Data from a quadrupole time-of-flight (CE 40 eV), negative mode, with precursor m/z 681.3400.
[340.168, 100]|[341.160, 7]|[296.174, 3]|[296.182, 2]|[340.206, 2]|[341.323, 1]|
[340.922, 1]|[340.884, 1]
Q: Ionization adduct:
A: [2M-H]-
Q: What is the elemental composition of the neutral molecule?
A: C19H23N3O3
Q: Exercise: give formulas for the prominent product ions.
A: 340.168 C19H22N3O3-
